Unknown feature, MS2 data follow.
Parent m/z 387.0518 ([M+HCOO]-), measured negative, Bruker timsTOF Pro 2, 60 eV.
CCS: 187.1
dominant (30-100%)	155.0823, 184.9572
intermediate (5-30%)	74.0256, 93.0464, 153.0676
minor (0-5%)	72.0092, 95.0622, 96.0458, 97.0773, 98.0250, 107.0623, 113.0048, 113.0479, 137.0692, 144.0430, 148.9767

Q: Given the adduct [M+HCOO]-, what is the neutral mass? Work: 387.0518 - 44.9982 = 342.0536 Da.
127 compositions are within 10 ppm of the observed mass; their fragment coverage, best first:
C13H18Cl2F2N2S 0.0 ppm, 100%
C14H16ClN2O4P -0.1 ppm, 100%
C14H10N6O3S +0.3 ppm, 100%
C15H16Cl2N2O3 -0.6 ppm, 100%
Candidates C15H16Cl2N2O3 and C14H10N6O3S explain the spectrum equally; C15H16Cl2N2O3 is correct (-0.6 ppm, RDBE 8).
MS2 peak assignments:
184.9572 C8H3Cl2O-, loss of C8H14N2O4
155.0823 C7H11N2O2-, loss of C9H6Cl2O3
153.0676 C7H9N2O2-, loss of C9H8Cl2O3
93.0464 C5H5N2-, loss of C11H12Cl2O5
74.0256 C2H4NO2-, loss of C14H13Cl2NO3
Each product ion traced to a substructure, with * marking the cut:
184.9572 *C(=O)Cc1ccc(Cl)c(Cl)c1
155.0823 *N1CCC2OCC(=O)NC2C1
153.0676 *N1CCC2OCC(=O)NC2C1
74.0256 *NC(=O)CO*
Hence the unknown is O=C1COC2CCN(C(=O)Cc3ccc(Cl)c(Cl)c3)CC2N1, corresponding to C15H16Cl2N2O3.
